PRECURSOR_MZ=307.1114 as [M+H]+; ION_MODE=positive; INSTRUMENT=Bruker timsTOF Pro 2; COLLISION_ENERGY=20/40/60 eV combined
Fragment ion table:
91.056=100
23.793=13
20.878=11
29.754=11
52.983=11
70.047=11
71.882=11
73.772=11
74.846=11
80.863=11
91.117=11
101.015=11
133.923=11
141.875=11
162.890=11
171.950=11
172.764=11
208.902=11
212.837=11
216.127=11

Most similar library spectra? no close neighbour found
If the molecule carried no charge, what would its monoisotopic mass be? 306.1038
Formula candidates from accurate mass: C15H18N2O3S (+1.0 ppm), C10H21F3N2OS2 (-2.0 ppm), C12H22ClF3OS (+3.0 ppm), C10H13F3N6O2 (-3.5 ppm), C11H14N8OS (+9.8 ppm); 52 CHNOPSFCl formulas within 10 ppm
Neutral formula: C15H18N2O3S
Main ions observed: 91.056 C7H7+
The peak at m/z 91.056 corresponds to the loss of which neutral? C8H12N2O3S
Structural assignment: CCOc1ccc(C(COC)NC(=O)c2cscn2)cc1
